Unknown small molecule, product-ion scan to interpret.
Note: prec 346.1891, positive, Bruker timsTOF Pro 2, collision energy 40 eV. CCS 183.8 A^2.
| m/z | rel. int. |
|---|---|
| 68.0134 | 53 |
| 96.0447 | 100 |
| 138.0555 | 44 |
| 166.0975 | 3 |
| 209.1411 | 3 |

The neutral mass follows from [M+NH4]+ as 346.1891 - 18.0338 = 328.1553 Da.
Within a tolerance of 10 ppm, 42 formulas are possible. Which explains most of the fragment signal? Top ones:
C15H25N2O4P +0.2 ppm, 100%
C16H25ClN2O3 -0.3 ppm, 100%
C14H24N4O3S -5.0 ppm, 100%
C17H20N4O3 +5.3 ppm, 100%
C17H28O2S2 +6.7 ppm, 100%
Candidates C14H24N4O3S and C17H20N4O3 share identical fragment coverage; final call C14H24N4O3S (-5.0 ppm, RDBE 5).
Here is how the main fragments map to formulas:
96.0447 C5H6NO+, loss of C9H22N4O2S
68.0134 C3H2NO+, loss of C11H26N4O2S
Hence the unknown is CCn1cc(S(=O)(=O)NC2CCOCC2N2CCCC2)cn1, corresponding to C14H24N4O3S.
